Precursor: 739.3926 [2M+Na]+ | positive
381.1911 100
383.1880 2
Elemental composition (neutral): C19H26N4O3. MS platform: Bruker timsTOF Pro 2. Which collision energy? 20 eV. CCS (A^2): 258.6.
